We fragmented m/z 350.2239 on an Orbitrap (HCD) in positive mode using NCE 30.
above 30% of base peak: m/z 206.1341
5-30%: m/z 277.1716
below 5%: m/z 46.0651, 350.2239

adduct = [M+H]+
formula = C19H28FN3O2
smiles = CC(NC(=O)CN1CCC(Cc2cccc(F)c2)CC1)C(=O)N(C)C
